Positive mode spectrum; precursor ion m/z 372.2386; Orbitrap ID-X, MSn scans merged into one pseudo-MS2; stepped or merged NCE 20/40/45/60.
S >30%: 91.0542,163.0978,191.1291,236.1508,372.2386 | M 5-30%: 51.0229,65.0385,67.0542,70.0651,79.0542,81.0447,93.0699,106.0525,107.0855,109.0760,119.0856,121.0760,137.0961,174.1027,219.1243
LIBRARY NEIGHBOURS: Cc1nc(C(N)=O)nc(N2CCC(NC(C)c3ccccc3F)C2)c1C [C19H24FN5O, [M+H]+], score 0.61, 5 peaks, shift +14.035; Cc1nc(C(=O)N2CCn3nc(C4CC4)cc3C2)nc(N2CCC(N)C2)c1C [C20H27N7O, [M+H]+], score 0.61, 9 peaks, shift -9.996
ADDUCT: [M+H]+
NEUTRAL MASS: 371.2321
CANDIDATE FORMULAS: C17H35F2NO3S (+2.0 ppm), C20H29N5O2 (-2.2 ppm), C12H31ClFN9O (-2.9 ppm), C13H34FN7S2 (+3.3 ppm); 17 CHNOPSFCl formulas within 5 ppm
FORMULA: C20H29N5O2
FRAGMENTS: 236.1508 C11H18N5O+; 191.1291 C10H15N4+; 163.0978 C8H11N4+; 106.0525 C6H6N2+; 93.0699 C7H9+; 91.0542 C7H7+; 79.0542 C6H7+; 65.0385 C5H5+
GROUPS: amide; primary amine; pyrrolidine; pyrimidine
SMILES: Cc1nc(C(=O)N2CC=CCC23CCOCC3)nc(N2CCC(N)C2)c1C
